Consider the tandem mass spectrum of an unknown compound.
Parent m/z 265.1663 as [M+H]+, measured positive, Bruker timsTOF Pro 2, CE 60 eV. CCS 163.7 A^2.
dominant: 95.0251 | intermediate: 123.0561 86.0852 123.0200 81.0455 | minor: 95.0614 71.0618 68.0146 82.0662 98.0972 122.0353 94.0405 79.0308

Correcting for [M+H]+, the parent compound comes out at 265.1663 - 1.0073 = 264.1590 Da.
How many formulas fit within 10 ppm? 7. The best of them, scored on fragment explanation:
C13H20N4O2 +1.5 ppm, 100%
C10H21FN4O3 -2.8 ppm, 97%
C8H21ClN8 +4.7 ppm, 91%
C11H25N2O3P -4.8 ppm, 95%
C12H25ClN2O2 -5.4 ppm, 79%
Chosen: C13H20N4O2. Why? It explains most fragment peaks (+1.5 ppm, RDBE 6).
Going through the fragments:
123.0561 C6H7N2O+, loss of C7H14N2O
123.0200 C5H3N2O2+, loss of C8H18N2
95.0251 C4H3N2O+, loss of C9H18N2O
86.0852 C4H10N2+, loss of C9H11N2O2
81.0455 C4H5N2+, loss of C9H16N2O2
Rough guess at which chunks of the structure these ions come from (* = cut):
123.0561 *c1cnc(OCC)cn1
123.0200 *Oc1cnc(C(*)=O)cn1
95.0251 *Oc1cnc(*)cn1
81.0455 *c1cnc(*)cn1
Output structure CCOc1cnc(C(=O)N2CCC(N(C)C)C2)cn1, formula C13H20N4O2.
